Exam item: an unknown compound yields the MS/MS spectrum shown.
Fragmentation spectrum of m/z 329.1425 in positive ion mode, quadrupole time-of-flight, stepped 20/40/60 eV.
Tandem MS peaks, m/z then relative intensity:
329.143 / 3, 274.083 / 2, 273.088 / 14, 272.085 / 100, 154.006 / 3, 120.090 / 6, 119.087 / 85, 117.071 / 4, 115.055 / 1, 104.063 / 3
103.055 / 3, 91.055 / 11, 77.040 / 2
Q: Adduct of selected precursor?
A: [M+H]+
Q: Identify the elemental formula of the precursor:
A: C19H22ClN2O+
Q: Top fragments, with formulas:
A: 272.085 C16H15ClNO+, 119.087 C9H11+, 117.071 C9H9+, 91.055 C7H7+
Q: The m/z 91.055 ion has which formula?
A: C7H7+
Q: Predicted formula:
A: C19H21ClN2O
Q: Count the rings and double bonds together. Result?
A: 10
Q: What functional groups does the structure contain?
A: amide; aniline nitrogen; benzene ring; aryl chloride
Q: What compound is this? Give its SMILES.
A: Cc1cccc(C)c1CNc1ccc(C(=O)NC2CC2)c(Cl)c1
